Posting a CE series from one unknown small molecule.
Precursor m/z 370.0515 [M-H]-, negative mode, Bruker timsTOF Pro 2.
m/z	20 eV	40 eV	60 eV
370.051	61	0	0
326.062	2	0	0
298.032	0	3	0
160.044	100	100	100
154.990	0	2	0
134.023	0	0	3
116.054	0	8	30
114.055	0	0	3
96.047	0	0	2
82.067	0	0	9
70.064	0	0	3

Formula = C16H18ClNO5S
Smiles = C(C(=O)NC1(C(=O)O)CCSCC1)c1cc(Cl)c2c(c1)OCCO2
